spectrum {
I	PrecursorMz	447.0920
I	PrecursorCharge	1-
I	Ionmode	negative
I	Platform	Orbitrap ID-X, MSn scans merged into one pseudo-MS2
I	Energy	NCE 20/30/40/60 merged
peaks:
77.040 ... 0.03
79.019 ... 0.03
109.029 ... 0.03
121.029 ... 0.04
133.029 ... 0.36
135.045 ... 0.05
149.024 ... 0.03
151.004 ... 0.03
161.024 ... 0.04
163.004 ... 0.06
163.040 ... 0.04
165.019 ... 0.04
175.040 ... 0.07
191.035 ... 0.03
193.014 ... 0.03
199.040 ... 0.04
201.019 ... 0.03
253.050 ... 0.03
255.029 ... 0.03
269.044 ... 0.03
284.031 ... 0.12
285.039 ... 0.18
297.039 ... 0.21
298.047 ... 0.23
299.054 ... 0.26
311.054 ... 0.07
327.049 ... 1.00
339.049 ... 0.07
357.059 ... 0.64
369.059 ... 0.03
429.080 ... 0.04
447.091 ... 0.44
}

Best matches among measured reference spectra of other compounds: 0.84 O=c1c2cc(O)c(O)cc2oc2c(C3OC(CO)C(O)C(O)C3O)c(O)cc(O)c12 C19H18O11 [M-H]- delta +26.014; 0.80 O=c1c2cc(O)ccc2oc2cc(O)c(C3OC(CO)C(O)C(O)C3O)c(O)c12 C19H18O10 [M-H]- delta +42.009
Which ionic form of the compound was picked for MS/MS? [M-H]-
Anyone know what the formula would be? C21H20O11
From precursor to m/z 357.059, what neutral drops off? C3H6O3
What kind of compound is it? Flavonoid glycosides
Natural-product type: Shikimates and Phenylpropanoids; Flavonoids; Flavones
Give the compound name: Orientin
Any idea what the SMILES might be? O=c1cc(-c2ccc(O)c(O)c2)oc2c(C3OC(CO)C(O)C(O)C3O)c(O)cc(O)c12
